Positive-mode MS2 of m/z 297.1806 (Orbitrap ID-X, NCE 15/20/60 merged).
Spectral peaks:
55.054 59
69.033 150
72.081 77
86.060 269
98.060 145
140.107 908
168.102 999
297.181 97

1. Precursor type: [M+H]+
2. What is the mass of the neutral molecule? 296.1736
3. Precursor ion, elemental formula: C15H25N2O4+
4. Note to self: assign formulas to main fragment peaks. 168.102 C9H14NO2+; 140.107 C8H14NO+; 86.060 C4H8NO+
5. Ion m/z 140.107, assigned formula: C8H14NO+
6. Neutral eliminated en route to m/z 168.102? C6H11NO2
7. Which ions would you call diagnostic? 72.081 = valine immonium
8. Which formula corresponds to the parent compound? C15H24N2O4
9. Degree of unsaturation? 5
10. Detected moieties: amide, lactam, morpholine
11. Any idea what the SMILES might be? N1(C(C(=O)N2CC3COCC(C2)O3)C(C)C)CCCC1=O
